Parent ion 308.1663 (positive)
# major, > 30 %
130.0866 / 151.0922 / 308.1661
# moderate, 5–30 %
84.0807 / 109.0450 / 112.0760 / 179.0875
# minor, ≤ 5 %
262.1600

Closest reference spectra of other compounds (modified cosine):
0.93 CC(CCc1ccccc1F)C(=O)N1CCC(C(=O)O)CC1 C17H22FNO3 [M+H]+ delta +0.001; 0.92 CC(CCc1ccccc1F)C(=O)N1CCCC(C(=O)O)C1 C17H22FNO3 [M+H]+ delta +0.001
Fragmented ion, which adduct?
[M+H]+
Exact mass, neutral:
307.1584
Anyone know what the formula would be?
C17H22FNO3
What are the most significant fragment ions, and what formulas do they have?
262.1600 C16H21FNO+, 179.0875 C11H12FO+, 151.0922 C10H12F+, 130.0866 C6H12NO2+, 112.0760 C6H10NO+, 109.0450 C7H6F+, 84.0807 C5H10N+
Telltale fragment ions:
109.0450 = fluorobenzyl
Index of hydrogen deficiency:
7
Propose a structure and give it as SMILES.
CC(CCc1ccccc1F)C(=O)N1CCC(C)(C(=O)O)C1
Instrument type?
Bruker timsTOF Pro 2
Collision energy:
20 eV
Collision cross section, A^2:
166.6
